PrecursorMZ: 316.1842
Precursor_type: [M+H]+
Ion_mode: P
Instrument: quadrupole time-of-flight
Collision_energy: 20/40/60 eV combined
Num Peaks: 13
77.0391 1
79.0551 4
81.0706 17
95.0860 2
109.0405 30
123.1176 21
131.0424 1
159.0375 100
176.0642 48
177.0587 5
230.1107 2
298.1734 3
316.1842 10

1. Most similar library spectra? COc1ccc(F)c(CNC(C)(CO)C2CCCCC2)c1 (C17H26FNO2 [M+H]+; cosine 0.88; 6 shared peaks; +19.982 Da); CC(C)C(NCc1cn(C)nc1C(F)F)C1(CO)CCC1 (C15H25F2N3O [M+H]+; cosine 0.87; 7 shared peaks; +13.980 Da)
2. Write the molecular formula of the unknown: C15H23F2N3O2
3. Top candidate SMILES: Cc1cc(C(=O)NC(C(C)C)C2(CO)CCC2)nn1C(F)F
4. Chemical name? 1-(difluoromethyl)-N-{1-[1-(hydroxymethyl)cyclobutyl]-2-methylpropyl}-5-methyl-1H-pyrazole-3-carboxamide
